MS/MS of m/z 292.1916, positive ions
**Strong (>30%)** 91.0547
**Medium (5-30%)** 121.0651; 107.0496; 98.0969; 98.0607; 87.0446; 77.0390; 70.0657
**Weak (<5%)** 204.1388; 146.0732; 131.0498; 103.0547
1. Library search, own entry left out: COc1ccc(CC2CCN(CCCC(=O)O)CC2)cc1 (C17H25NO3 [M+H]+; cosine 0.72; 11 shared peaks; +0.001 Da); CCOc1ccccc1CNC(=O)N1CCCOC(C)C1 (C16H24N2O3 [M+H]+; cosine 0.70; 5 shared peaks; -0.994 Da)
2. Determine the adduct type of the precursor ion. [M+H]+
3. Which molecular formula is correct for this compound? C17H25NO3
4. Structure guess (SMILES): COc1ccccc1CC1CCN(CCCC(=O)O)CC1
5. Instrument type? Bruker timsTOF Pro 2
6. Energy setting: 60 eV
